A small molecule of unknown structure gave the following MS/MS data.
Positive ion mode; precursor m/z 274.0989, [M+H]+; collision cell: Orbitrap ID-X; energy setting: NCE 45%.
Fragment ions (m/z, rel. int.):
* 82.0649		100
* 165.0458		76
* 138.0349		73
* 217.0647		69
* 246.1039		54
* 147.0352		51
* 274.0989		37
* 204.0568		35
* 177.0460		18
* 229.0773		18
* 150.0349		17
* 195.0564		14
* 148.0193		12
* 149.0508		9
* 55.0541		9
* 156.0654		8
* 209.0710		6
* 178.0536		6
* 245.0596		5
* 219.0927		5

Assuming [M+H]+, what neutral mass results? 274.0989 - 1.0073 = 273.0916 Da.
Exam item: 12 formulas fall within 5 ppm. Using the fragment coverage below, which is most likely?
C6H14ClF2N7O -0.1 ppm, 77%
C14H12FN3O2 +1.0 ppm, 99%
C7H20N3O4PS +1.5 ppm, 98%
Taking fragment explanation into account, C14H12FN3O2 ranks highest (+1.0 ppm; RDBE 10).
Fragments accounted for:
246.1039 C13H13FN3O+, loss of carbon monoxide (CO)
245.0596 C12H8FN3O2+, loss of C2H5
204.0568 C10H7FN3O+, loss of C4H6O
165.0458 C8H6FN2O+, loss of C6H7NO
148.0193 C8H3FNO+, loss of C6H10N2O
147.0352 C8H4FN2+, loss of C6H9NO2
82.0649 C5H8N+, loss of C9H5FN2O2
Matched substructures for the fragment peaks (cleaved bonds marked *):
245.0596 *Cc1nc(-c2nc3cccc(F)c3c(=O)[nH]2)co1
165.0458 *c1nc2cccc(F)c2c(=O)[nH]1
Match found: C14H12FN3O2 / CCCc1nc(-c2nc3cccc(F)c3c(=O)[nH]2)co1
